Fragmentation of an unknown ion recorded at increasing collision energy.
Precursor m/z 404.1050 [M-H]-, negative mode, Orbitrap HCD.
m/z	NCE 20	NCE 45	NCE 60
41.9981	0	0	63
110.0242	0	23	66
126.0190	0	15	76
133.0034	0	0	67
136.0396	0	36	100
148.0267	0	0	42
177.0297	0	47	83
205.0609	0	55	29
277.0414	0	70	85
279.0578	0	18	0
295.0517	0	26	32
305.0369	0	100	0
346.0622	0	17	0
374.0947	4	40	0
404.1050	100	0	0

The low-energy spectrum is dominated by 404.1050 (C19H16F2N3O5-), the high-energy spectrum by 136.0396 (C7H6NO2-).
Formula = C19H17F2N3O5
Class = Pyridinecarboxylic acids and derivatives
Smiles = CC1COC2Cn3cc(C(=O)NCc4ccc(F)cc4F)c(=O)c(O)c3C(=O)N12
Name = Cabotegravir
